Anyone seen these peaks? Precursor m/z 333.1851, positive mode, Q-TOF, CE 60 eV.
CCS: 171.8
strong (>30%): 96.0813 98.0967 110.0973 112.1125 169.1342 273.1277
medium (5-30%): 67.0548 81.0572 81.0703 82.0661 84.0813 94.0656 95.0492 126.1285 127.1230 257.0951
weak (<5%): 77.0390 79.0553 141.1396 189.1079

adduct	[M+H]+
formula	C15H28N2O4S
smiles	COC(=O)C1(CS(=O)(=O)N2CCC(CCN(C)C)C2)CCC1
